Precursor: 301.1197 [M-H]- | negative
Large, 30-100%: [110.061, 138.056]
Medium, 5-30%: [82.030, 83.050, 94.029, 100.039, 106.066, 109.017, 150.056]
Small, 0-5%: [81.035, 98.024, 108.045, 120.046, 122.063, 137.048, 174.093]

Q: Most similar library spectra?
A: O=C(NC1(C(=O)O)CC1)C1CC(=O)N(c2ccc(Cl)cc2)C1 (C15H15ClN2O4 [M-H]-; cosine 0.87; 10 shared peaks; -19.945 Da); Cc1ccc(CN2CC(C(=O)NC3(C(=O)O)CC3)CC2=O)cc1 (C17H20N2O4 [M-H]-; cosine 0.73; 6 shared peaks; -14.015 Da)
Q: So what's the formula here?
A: C16H18N2O4
Q: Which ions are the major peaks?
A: 138.056 C7H8NO2-; 110.061 C6H8NO-; 109.017 C5H3NO2-
Q: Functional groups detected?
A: carboxylic acid; amide; lactam; benzene ring
Q: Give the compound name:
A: 1-[1-(4-methylphenyl)-5-oxopyrrolidine-3-amido]cyclopropane-1-carboxylic acid
Q: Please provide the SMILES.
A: Cc1ccc(N2CC(C(=O)NC3(C(=O)O)CC3)CC2=O)cc1
Q: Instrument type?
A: Bruker timsTOF Pro 2
Q: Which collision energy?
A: 40 eV
Q: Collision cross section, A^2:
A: 182.2
